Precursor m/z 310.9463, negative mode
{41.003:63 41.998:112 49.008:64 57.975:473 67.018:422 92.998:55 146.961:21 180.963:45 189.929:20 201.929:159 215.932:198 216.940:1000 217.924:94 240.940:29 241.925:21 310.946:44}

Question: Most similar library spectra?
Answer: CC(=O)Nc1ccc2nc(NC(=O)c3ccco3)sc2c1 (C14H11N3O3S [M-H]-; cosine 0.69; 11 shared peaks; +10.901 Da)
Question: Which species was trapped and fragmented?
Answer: [M-H]-
Question: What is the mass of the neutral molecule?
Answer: 311.9527
Question: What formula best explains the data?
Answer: C12H6Cl2N2O2S
Question: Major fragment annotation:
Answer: 216.940 C7H3Cl2N2S-, 215.932 C7H2Cl2N2S-, 67.018 C4H3O-
Question: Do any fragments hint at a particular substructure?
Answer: 41.998 = cyanate
Question: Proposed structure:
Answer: O=C(Nc1nc2c(Cl)ccc(Cl)c2s1)c1ccco1
Question: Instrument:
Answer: Orbitrap ID-X
Question: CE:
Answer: NCE 60%
